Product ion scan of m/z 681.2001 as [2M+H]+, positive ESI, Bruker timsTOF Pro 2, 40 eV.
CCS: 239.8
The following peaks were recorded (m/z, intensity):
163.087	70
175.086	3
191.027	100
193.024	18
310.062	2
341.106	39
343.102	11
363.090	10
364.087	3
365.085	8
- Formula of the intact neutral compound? C19H17ClN2O2
- SMILES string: CNC(=O)c1cccc(NCc2ccc(-c3ccccc3Cl)o2)c1
